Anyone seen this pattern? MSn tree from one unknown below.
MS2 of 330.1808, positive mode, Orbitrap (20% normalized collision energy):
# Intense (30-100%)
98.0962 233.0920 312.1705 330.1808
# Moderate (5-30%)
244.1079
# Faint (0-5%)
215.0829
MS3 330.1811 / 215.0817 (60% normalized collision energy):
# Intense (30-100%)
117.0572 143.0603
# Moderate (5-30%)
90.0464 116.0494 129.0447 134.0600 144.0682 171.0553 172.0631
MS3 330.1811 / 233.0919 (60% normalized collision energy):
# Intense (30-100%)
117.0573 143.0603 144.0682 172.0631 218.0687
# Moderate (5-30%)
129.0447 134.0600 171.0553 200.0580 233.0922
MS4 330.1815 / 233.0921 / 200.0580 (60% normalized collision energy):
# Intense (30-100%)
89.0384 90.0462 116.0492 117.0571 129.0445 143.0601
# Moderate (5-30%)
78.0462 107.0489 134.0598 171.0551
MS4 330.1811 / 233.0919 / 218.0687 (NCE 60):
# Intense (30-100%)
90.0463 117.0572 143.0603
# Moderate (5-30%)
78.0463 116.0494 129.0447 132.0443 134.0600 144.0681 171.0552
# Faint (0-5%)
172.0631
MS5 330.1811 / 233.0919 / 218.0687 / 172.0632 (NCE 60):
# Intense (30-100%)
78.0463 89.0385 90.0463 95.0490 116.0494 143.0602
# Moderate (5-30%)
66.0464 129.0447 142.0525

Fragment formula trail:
C18H24N3O3+, minus C6H13NO gives C12H11N2O2+
{"adduct": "[M+H]+", "formula": "C18H23N3O3", "smiles": "OCC1(C)CCCN1C(=O)c1cn(-c2cc(C)ccc2OC)cn1"}
